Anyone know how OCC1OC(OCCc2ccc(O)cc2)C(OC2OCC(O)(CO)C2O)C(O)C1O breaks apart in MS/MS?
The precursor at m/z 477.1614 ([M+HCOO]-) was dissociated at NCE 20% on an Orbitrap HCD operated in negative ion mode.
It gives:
89.0239 / 3 [C3H5O3-]; 99.0082 / 2 [C4H3O3-]; 149.0449 / 9 [C5H9O5-]; 161.0449 / 3 [C6H9O5-]; 191.0551 / 5 [C7H11O6-]; 299.1114 / 5 [C14H19O7-]; 431.1536 / 100 [C19H27O11-]
